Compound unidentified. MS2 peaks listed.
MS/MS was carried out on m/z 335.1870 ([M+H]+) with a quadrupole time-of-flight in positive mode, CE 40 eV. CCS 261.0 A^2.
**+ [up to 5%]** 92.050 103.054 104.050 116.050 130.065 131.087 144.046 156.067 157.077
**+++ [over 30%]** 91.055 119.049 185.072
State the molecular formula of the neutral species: C20H22N4O. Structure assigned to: 3-[(1H-imidazol-1-yl)methyl]-N-(propan-2-yl)-N-[(pyridin-2-yl)methyl]benzamide. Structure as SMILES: CC(C)N(Cc1ccccn1)C(=O)c1cccc(Cn2ccnc2)c1.
